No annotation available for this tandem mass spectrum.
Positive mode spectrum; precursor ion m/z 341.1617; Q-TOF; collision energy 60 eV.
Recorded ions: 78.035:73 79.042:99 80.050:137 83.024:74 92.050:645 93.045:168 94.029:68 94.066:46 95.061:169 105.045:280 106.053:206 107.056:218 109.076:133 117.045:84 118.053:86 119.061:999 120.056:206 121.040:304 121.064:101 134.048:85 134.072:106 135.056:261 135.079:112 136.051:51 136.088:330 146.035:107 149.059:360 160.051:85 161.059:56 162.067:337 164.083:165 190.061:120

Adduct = [M+H]+
Formula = C18H20N4O3
Smiles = CCOc1cccc(CNC(=O)Nc2cc(-c3ccco3)nn2C)c1
